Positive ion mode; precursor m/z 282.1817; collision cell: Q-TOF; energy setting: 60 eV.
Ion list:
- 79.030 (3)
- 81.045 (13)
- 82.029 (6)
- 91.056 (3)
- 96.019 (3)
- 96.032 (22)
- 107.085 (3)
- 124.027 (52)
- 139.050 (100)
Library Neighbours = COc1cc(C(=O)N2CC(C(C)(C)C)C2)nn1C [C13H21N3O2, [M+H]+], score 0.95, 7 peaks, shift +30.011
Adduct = [M+H]+
Formula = C14H23N3O3
Smiles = COc1cc(C(=O)NCC2(O)CCCC2(C)C)nn1C
